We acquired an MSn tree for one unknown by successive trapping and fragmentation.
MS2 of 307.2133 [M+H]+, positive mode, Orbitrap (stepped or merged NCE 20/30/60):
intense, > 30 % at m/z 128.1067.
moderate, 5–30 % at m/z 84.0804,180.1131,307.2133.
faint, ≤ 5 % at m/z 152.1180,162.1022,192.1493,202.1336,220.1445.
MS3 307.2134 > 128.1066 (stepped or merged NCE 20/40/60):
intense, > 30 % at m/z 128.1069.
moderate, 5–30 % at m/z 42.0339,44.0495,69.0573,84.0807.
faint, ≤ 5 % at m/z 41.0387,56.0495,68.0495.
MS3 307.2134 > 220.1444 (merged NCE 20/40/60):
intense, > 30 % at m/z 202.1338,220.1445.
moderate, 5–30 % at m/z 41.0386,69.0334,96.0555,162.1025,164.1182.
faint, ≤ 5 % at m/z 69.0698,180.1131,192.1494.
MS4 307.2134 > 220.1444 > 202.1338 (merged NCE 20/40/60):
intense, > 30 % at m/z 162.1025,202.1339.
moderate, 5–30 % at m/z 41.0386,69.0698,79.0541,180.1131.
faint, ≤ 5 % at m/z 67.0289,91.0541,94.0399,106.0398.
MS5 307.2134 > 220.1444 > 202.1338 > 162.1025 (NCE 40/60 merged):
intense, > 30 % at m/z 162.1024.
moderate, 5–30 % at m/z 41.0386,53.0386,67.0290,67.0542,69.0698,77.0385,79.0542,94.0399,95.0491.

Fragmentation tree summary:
C16H27N4O2+ -(C9H13N3O)-> C7H14NO+
C16H27N4O2+ -(C4H9NO)-> C12H18N3O+ -(H2O)-> C12H16N3+ -(C3H4)-> C9H12N3+
Q: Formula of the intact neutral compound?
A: C16H26N4O2
Q: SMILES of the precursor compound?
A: CC(C)(C(=O)Nc1cc(C2CCCC2)[nH]n1)N1CCOCC1
